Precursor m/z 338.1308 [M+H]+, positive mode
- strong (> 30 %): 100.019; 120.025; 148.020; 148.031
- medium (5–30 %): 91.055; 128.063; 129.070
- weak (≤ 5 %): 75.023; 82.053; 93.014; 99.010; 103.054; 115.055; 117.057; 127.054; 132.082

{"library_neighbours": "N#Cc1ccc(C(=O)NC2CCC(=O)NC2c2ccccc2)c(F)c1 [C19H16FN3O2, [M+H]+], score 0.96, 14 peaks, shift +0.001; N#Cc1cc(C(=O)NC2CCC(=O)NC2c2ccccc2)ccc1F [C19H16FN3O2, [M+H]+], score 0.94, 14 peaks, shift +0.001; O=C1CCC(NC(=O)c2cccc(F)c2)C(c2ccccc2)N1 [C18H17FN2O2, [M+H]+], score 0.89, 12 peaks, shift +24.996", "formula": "C19H16FN3O2", "diagnostic_ions": "91.055 = benzyl/tropylium", "smiles": "N#Cc1ccc(F)c(C(=O)NC2CCC(=O)NC2c2ccccc2)c1", "instrument": "Bruker timsTOF Pro 2", "collision_energy": "60 eV", "ccs": "187.0"}
